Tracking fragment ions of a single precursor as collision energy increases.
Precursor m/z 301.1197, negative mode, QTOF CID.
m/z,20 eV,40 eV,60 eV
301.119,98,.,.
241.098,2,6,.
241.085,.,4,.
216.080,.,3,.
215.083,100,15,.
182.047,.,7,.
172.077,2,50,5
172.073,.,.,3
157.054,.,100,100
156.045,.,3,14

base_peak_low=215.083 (C12H11N2O2-); base_peak_high=157.054 (C10H7NO-)
Name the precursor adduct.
[M-H]-
Q: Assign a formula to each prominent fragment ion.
215.083 C12H11N2O2-, 172.077 C11H10NO-, 157.054 C10H7NO-, 156.045 C10H6NO-
What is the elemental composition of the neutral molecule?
C16H18N2O4
SMILES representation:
COc1ccc2cc(C(=O)NC(C)CC(=O)O)c(C)nc2c1
Name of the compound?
3-[(7-methoxy-2-methylquinolin-3-yl)formamido]butanoic acid
